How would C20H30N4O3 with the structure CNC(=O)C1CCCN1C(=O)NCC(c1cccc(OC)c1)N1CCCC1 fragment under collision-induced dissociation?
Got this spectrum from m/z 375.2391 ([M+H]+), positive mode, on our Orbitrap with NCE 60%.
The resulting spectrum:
|| mass/charge || abundance ||
|| 55.0540 || 2 ||
|| 70.0649 || 51 ||
|| 72.0805 || 100 ||
|| 98.0597 || 4 ||
|| 103.0541 || 2 ||
|| 121.0643 || 2 ||
|| 129.1022 || 2 ||
|| 130.0649 || 8 ||
|| 133.0521 || 5 ||
|| 135.0549 || 3 ||
|| 144.0553 || 2 ||
|| 158.0599 || 45 ||
|| 161.0471 || 17 ||
|| 162.0658 || 5 ||
|| 176.0706 || 96 ||
|| 230.0926 || 2 ||
